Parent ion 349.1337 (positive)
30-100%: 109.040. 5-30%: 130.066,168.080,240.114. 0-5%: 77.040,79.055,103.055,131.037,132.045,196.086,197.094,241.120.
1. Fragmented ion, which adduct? [M+H]+
2. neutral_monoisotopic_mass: 348.1256
3. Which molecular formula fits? C16H20N4O3S
4. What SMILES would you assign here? CN(C)S(=O)(=O)c1ccc2c(c1)CCCN2C(=O)c1ccnn1C
5. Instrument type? Bruker timsTOF Pro 2
6. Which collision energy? 60 eV
7. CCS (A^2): 187.2
